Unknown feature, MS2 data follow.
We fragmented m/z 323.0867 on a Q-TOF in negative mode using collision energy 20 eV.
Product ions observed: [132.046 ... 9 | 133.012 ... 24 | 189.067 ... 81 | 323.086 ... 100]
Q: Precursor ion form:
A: [M-H]-
Q: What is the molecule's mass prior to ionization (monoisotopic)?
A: 324.0932
Q: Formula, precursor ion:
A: C18H15N2O2S-
Q: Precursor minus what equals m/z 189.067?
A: C8H6S
Q: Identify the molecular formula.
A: C18H16N2O2S
Q: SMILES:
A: c1ccc2c(C(=O)Nc3cc(C(=O)NC)ccc3C)csc2c1
Q: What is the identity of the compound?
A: N-[2-methyl-5-(methylcarbamoyl)phenyl]-1-benzothiophene-3-carboxamide
